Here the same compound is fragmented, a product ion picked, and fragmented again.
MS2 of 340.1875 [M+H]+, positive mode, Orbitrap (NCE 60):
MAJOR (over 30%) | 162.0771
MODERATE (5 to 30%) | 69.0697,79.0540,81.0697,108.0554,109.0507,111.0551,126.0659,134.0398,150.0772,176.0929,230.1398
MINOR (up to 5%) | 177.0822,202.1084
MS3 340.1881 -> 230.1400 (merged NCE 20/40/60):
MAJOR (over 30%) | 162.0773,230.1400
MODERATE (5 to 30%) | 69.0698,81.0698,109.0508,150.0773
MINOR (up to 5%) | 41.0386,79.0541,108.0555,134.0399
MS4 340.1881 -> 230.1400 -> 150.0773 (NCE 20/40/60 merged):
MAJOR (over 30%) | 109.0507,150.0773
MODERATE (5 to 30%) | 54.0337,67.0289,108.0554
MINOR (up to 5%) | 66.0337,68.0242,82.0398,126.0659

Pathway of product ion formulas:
C17H22N7O+ -(C5H6N2O)-> C12H16N5+ -(C6H8)-> C6H8N5+
Formula: C17H21N7O
Smiles: Cc1cc(OCC2CCN(c3cc(C)nc4ncnn34)CC2)ncn1
